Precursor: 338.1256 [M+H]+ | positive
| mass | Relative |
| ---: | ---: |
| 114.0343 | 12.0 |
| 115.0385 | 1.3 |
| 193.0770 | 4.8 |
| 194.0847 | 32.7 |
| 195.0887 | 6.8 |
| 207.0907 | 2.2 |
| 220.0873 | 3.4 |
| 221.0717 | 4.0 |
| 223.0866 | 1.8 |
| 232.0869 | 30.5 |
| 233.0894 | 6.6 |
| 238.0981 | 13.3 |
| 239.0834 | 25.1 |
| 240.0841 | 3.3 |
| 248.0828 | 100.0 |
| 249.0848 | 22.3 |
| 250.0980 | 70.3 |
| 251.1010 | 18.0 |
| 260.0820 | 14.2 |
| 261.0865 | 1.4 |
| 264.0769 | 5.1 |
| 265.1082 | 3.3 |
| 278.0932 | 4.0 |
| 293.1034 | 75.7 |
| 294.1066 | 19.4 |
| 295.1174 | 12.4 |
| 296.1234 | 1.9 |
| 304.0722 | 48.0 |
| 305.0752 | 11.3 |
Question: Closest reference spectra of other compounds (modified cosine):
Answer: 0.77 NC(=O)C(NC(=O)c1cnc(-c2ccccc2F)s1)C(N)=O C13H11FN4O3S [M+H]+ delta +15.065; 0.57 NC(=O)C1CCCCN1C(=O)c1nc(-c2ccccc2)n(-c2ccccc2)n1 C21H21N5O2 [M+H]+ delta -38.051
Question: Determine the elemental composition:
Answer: C17H15N5O3
Question: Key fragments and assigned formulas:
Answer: 293.1034 C16H13N4O2+; 250.0980 C15H12N3O+; 248.0828 C15H10N3O+
Question: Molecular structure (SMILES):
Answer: N(C(=O)c1ccc(-n2cnc3ccccc32)cc1)C(C(N)=O)C(N)=O
Question: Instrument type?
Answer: Bruker timsTOF Pro 2
Question: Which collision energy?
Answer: 40 eV
Question: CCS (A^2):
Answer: 189.5
